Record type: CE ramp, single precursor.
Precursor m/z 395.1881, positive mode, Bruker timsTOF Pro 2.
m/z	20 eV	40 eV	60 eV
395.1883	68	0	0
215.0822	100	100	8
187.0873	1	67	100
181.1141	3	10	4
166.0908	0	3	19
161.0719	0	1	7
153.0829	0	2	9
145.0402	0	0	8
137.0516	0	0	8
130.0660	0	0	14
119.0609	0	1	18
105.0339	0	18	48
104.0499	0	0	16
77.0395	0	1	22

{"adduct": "[M+H]+", "formula": "C22H23FN4O2", "smiles": "c1(-c2ccccc2)nnc(CCCC(=O)N2CCCN(C)c3ccc(F)cc32)o1"}
